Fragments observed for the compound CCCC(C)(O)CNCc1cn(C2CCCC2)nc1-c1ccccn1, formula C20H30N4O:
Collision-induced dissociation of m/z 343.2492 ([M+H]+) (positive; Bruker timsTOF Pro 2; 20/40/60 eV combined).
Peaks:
103.0549 3
130.0655 20
158.0720 47
226.1347 100
343.2505 16
